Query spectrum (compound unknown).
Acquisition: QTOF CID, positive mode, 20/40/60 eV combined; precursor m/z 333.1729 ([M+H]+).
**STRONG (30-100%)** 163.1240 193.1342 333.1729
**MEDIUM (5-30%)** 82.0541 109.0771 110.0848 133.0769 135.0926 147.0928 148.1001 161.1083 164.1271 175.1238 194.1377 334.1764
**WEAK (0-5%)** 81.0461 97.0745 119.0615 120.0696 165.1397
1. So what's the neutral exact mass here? 332.1649
2. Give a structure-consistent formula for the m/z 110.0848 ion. C6H10N2+
3. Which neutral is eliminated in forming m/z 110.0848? C11H12FN2O2
4. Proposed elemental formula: C17H21FN4O2
5. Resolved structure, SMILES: CCn1ccnc1C(NC(=O)c1ccc(F)cn1)C1CCOCC1
